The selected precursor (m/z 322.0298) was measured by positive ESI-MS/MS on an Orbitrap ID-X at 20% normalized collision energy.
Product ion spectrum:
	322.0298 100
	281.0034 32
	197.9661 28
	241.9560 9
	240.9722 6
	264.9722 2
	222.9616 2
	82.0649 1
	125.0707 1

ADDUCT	[M+H]+
FORMULA	C12H12BrN5O
FRAGMENTS	281.0034 C10H10BrN4O+, 240.9722 C7H6BrN4O+, 197.9661 C6H5BrN3+
SMILES	CCC(CC#N)NC(=O)c1nnc2ccc(Br)cn12
